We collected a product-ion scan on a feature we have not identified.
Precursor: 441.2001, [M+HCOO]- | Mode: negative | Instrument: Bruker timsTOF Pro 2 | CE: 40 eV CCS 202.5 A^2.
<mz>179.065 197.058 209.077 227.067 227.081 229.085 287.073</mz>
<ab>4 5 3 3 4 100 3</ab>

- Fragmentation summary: 229.085 C12H12F3O-; 197.058 C11H8F3-
- Which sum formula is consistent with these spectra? C21H27F3N2O2
- Compound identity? 3-cyclobutyl-N-({4-[3-(trifluoromethyl)phenyl]oxan-4-yl}methyl)azetidine-1-carboxamide
- Annotation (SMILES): O=C(NCC1(c2cccc(C(F)(F)F)c2)CCOCC1)N1CC(C2CCC2)C1
